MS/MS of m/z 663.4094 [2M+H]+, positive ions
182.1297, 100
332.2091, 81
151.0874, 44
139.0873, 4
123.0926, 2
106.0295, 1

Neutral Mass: 331.2008
Formula: C17H25N5O2
Fragments: 332.2091 C17H26N5O2+, 182.1297 C9H16N3O+, 151.0874 C8H11N2O+
Groups: amide, tertiary amine, morpholine, pyrazole
Smiles: Cc1n[nH]c(C)c1C1COCCN1Cc1ccc(C(=O)N(C)C)[nH]1
Instrument: Bruker timsTOF Pro 2
Collision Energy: stepped 20/40/60 eV
Ccs: 254.7
